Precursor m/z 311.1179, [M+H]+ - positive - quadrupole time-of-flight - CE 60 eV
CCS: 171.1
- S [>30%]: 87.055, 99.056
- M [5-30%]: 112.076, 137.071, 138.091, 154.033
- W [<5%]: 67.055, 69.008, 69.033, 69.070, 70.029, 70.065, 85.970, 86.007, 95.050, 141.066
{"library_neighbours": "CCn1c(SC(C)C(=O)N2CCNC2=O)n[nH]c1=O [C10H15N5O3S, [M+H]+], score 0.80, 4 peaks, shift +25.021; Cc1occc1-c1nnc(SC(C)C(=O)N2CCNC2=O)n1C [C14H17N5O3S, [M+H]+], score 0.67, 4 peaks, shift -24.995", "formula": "C13H18N4O3S", "fragments": "154.033 C7H8NOS+; 137.071 C7H9N2O+; 99.056 C4H7N2O+; 87.055 C3H7N2O+; 86.007 C3H4NS+", "smiles": "CCCc1cc(O)nc(SC(C)C(=O)N2CCNC2=O)n1"}
